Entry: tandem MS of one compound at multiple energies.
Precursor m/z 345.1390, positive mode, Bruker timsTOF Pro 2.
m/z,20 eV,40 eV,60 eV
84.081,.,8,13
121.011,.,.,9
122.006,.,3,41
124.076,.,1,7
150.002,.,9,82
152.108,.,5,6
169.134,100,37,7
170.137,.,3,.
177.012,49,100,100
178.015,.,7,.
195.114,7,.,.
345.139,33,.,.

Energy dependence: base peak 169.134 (C9H17N2O+) at low CE -> 177.012 (C8H5N2OS+) at high CE.
PRECURSOR_TYPE: [M+H]+. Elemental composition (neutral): C17H20N4O2S. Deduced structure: O=C(c1c[nH]nc1-c1ccsc1)N1CCC(N2CCCC2=O)CC1.
